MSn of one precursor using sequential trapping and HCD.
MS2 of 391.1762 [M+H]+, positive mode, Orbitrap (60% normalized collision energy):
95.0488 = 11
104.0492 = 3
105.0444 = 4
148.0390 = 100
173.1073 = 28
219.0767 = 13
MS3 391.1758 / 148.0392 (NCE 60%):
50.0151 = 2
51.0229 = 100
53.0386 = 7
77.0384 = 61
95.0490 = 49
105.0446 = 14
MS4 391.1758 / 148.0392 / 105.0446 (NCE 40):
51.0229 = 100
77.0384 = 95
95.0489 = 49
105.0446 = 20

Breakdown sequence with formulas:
C22H23N4O3+, minus C14H17N3O gives C8H6NO2+
Q: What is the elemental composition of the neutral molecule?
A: C22H22N4O3
Q: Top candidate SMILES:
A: Cc1nn(CCNC(=O)Cn2c(=O)oc3ccccc32)c(C)c1-c1ccccc1
